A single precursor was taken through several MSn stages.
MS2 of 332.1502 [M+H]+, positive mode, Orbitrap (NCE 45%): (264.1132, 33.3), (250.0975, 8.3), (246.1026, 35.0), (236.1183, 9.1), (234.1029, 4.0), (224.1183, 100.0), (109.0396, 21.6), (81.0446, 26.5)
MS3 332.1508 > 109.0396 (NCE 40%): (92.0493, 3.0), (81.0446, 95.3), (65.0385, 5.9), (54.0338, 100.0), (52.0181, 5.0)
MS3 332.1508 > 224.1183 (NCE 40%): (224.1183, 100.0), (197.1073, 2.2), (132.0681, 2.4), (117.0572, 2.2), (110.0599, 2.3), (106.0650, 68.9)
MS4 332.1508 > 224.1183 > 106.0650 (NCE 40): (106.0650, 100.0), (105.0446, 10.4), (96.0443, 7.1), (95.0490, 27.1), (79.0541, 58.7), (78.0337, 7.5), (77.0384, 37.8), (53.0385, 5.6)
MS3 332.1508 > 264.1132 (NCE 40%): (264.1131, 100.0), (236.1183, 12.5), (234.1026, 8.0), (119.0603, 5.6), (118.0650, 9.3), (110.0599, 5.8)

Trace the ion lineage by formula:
C19H18N5O+ -(C14H13N3)-> C5H5N2O+
C19H18N5O+ -(C5H4N2O)-> C14H14N3+ -(C7H6N2)-> C7H8N+
C19H18N5O+ -(C3H4N2)-> C16H14N3O+
Give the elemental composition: C19H17N5O. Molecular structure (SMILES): Cc1cccn2cc(-c3ccccc3NC(=O)Cn3cccn3)nc12.
